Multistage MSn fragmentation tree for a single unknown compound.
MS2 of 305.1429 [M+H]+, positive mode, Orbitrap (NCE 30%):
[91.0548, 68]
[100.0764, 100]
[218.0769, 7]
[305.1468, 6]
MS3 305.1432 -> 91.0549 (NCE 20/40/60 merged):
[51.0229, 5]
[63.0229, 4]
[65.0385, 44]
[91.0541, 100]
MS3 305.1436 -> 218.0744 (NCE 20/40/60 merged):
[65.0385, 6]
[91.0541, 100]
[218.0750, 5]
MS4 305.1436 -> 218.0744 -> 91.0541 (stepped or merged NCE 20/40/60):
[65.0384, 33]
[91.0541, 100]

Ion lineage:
C15H21N4OS+ -(C8H14N4OS)-> C7H7+
C15H21N4OS+ -(C4H9NO)-> C11H12N3S+ -(C4H5N3S)-> C7H7+
{"formula": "C15H20N4OS", "smiles": "Cn1c(CN2CCOCC2)nnc1SCc1ccccc1"}
